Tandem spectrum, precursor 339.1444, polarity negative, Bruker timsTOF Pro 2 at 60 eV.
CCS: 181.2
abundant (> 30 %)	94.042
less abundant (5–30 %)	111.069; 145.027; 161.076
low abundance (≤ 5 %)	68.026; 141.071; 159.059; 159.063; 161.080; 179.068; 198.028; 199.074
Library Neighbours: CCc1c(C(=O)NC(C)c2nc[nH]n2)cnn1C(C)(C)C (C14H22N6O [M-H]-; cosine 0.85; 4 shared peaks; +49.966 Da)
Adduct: [M-H]-
Candidate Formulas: C16H19F3N4O (+1.7 ppm), C11H26ClN6O2P (-7.8 ppm), C16H25ClN4S (+8.3 ppm); 49 CHNOPSFCl formulas within 10 ppm
Formula: C16H19F3N4O
Fragments: 179.068 C11H9F2-, 161.076 C11H10F-, 145.027 C7H4F3-
Smiles: CCC(Cc1ccc(C(F)(F)F)cc1)C(=O)NC(C)c1nc[nH]n1
Name: N-[1-(1H-1,2,4-triazol-3-yl)ethyl]-2-{[4-(trifluoromethyl)phenyl]methyl}butanamide
